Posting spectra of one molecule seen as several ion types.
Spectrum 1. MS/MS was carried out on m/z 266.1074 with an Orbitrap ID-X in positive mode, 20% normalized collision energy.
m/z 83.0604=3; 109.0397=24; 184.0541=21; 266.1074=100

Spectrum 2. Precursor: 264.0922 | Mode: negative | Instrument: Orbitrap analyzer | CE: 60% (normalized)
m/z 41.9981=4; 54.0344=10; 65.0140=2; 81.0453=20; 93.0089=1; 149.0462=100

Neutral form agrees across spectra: 265.1001 from 266.1074 as [M+H]+; 265.0995 from 264.0922 as [M-H]-.
1. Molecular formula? C11H15N5OS
2. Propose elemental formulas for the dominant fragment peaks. from the [M-H]- precursor, 81.0453 C4H5N2-; 41.9981 CNO-
3. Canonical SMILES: CC(C)Cc1nnc(NC(=O)c2ccnn2C)s1
